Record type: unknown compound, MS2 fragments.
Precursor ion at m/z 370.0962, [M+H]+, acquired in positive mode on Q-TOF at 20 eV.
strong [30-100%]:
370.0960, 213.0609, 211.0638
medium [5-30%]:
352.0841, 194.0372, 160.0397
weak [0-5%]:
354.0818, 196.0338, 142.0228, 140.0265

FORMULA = C19H16ClN3O3
GROUPS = amide, lactam, benzene ring, aryl chloride
SMILES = O=C(Cc1noc2ccccc12)NC1CCN(c2ccc(Cl)cc2)C1=O
